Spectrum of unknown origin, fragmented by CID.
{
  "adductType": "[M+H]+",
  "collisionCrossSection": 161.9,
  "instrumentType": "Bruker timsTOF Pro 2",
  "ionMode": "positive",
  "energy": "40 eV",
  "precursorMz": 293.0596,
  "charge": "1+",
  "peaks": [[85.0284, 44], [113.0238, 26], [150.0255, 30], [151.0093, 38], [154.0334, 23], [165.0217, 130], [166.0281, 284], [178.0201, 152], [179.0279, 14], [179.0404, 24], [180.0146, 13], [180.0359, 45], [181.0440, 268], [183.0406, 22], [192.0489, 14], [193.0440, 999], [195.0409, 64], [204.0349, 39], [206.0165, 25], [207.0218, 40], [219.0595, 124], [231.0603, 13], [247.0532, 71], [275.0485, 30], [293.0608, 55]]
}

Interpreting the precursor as [M+H]+ gives M = 293.0596 - 1.0073, i.e. 292.0523 Da.
Only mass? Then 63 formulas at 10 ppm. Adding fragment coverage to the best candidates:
C11H6F2N6O2 +1.0 ppm, 98%
C13H12N2O4S +1.9 ppm, 99%
C8H7F3N6O3 -2.9 ppm, 98%
C10H10F2N2O6 +5.6 ppm, 99%
Fragment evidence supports C13H12N2O4S and C10H10F2N2O6 equally; accepted formula C13H12N2O4S at +1.9 ppm with RDBE 9.
Peak-by-peak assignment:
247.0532 C12H11N2O2S+, loss of formic acid (or H2O + CO) (CH2O2)
219.0595 C11H11N2OS+, loss of C2H2O3
207.0218 C9H7N2O2S+, loss of C4H6O2
193.0440 C9H9N2OS+, loss of C4H4O3
181.0440 C8H9N2OS+, loss of C5H4O3
180.0359 C8H8N2OS+, loss of C5H5O3
178.0201 C8H6N2OS+, loss of C5H7O3
151.0093 C7H5NOS+, loss of C6H8NO3
85.0284 C4H5O2+, loss of C9H8N2O2S
Conclusion: 1-(6-methoxy-1,3-benzothiazol-2-yl)-5-oxopyrrolidine-3-carboxylic acid, C13H12N2O4S, COc1ccc2nc(N3CC(C(=O)O)CC3=O)sc2c1.
